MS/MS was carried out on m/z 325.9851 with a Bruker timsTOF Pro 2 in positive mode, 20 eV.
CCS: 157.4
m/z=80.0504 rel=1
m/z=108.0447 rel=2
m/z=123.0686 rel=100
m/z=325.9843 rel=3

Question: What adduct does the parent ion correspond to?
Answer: [M+H]+
Question: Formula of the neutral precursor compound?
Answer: C13H12BrNO2S
Question: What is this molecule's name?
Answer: 2-[(3-bromobenzenesulfinyl)methyl]-6-methoxypyridine
Question: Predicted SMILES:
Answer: COc1cccc(CS(=O)c2cccc(Br)c2)n1
